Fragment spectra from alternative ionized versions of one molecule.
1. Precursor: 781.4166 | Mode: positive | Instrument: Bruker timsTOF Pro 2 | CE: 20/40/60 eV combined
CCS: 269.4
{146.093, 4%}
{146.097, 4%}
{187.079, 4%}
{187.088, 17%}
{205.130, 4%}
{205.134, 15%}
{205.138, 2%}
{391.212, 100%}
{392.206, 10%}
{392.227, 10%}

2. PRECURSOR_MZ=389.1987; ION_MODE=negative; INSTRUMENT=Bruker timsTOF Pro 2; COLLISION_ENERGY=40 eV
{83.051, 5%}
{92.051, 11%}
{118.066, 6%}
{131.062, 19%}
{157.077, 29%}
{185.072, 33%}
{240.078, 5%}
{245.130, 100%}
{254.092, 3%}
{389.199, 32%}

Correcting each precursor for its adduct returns 390.2047 from 781.4166 as [2M+H]+, 390.2060 from 389.1987 as [M-H]-.
FORMULA: C23H26N4O2
FRAGMENTS: from the [2M+H]+ precursor, 391.212 C23H27N4O2+, 205.134 C12H17N2O+, 187.088 C11H11N2O+, 146.097 C10H12N+
SMILES: C(CC(=O)N(C)C1CCCN(c2ccccc2)C1=O)c1nc2c(C)cccc2[nH]1
